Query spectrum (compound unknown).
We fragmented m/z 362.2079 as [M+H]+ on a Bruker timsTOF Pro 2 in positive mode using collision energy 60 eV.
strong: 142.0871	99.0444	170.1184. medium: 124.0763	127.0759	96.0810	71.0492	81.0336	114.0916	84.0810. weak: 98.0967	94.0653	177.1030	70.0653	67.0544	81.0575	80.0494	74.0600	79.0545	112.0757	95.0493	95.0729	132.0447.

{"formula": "C19H27N3O4", "smiles": "CCOC(=O)C1CCCN(CC(=O)Nc2ccc(C(=O)N(C)C)cc2)C1", "name": "ethyl 1-({[4-(dimethylcarbamoyl)phenyl]carbamoyl}methyl)piperidine-3-carboxylate"}
